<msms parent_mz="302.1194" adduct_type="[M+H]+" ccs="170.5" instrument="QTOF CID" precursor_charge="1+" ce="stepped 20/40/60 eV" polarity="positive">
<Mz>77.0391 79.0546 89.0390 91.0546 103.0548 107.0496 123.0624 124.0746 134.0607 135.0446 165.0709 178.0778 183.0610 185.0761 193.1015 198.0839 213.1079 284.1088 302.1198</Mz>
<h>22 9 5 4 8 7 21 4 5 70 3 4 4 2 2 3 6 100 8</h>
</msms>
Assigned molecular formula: C17H16FNO3
Substructure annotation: carboxylic acid; amide; benzene ring; aryl fluoride
Connectivity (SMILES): CC(C(=O)NCc1cccc(C(=O)O)c1)c1ccccc1F
